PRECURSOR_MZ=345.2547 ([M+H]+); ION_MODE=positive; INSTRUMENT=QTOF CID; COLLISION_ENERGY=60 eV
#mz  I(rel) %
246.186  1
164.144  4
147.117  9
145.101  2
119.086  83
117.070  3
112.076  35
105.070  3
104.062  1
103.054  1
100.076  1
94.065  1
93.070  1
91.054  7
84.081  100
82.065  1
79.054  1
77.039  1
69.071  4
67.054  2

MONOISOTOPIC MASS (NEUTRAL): 344.2464
Top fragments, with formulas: 147.117 C11H15+; 119.086 C9H11+; 112.076 C6H10NO+; 91.054 C7H7+; 84.081 C5H10N+
Are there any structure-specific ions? 91.054 = benzyl/tropylium; 84.081 = tetrahydropyridinium (piperidine type)
Predicted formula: C21H32N2O2
Note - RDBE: 7
Which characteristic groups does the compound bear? amide, benzene ring, piperidine
Please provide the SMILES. Cc1ccc(CCCNC(=O)C2CCCN(C(=O)C(C)C)C2)c(C)c1
